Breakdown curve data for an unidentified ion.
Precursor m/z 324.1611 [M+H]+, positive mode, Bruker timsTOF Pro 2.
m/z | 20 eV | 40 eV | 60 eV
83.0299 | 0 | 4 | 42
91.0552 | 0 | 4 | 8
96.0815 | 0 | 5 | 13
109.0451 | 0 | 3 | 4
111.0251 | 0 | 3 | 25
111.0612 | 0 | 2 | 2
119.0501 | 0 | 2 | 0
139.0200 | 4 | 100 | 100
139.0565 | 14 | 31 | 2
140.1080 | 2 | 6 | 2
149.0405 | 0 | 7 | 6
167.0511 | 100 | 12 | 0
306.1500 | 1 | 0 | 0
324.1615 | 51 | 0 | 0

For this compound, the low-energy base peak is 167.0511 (C9H8FO2+) and the high-energy base peak is 139.0200 (C7H4FO2+).
{"fragments": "167.0511 C9H8FO2+, 139.0565 C8H8FO+, 139.0200 C7H4FO2+, 111.0251 C6H4FO+, 96.0815 C6H10N+, 83.0299 C5H4F+", "formula": "C17H22FNO4", "smiles": "CCOc1c(F)cccc1C(=O)N1CCCC(CCC(=O)O)C1"}
